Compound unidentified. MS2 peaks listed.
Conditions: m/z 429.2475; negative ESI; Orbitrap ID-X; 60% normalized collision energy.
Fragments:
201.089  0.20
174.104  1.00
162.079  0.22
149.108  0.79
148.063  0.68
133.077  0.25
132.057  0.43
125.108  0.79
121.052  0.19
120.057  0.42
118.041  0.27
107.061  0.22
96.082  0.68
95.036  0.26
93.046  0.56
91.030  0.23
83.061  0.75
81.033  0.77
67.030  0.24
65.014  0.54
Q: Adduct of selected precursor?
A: [M-H]-
Q: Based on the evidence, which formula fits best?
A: C19H30N10O2
Q: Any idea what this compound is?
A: BTTAA
Q: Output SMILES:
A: CC(C)(C)n1cc(CN(Cc2cn(CC(=O)O)nn2)Cc2cn(C(C)(C)C)nn2)nn1
